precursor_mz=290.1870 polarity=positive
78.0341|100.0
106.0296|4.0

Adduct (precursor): [M+H]+
Elemental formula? C16H23N3O2
Output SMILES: NC(=O)CN(CCC1CCCCC1)C(=O)c1ccccn1
MS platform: Bruker timsTOF Pro 2
Which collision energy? 60 eV
Collision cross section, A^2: 174.0
